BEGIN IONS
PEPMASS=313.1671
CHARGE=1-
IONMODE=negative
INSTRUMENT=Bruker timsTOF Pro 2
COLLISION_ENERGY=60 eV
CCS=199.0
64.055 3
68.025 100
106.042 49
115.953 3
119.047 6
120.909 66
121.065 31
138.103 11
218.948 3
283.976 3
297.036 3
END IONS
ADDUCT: [M-H]-
NEUTRAL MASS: 314.1743
CANDIDATE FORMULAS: C8H24FN8O2P (0.0 ppm), C17H22N4O2 (+0.3 ppm), C16H27ClN2O2 (-5.5 ppm), C15H21F3N4 (+8.1 ppm), C17H27FO2S (+8.9 ppm); 29 CHNOPSFCl formulas within 10 ppm
FORMULA: C17H22N4O2
GROUPS: amide; phenol; benzene ring; piperidine
SMILES: CCc1ccc(C(=O)N2CCC(Cn3cncn3)CC2)c(O)c1
